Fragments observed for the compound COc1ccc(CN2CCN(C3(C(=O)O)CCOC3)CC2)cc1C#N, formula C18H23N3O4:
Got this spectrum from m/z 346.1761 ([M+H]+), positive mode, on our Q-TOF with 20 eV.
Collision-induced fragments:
s (over 30%): 346.1770 [C18H24N3O4+], 146.0609 [C9H8NO+] | m (5 to 30%): 300.1711 [C17H22N3O2+], 84.0692 [C4H8N2+] | w (up to 5%): 199.1083 [C9H15N2O3+], 232.1458 [C13H18N3O+]
CCS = 186.8
